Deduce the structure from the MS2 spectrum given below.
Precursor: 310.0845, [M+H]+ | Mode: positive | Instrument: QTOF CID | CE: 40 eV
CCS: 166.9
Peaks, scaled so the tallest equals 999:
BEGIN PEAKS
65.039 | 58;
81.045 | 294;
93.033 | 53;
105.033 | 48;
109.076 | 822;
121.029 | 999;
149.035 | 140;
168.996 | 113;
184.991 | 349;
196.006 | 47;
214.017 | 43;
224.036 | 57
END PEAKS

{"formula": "C13H15N3O4S", "smiles": "O=C(O)c1cccc(S(=O)(=O)NCCCn2cccn2)c1"}
